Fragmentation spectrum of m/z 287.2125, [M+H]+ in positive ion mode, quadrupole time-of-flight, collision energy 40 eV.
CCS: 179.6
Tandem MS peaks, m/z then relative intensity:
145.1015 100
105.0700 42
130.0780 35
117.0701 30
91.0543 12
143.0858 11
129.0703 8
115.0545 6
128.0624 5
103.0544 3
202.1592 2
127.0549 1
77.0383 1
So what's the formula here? C18H26N2O. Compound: N-cyclopropyl-3-(methylamino)-N-[3-(2-methylphenyl)cyclobutyl]propanamide. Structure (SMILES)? CNCCC(=O)N(C1CC1)C1CC(c2ccccc2C)C1.
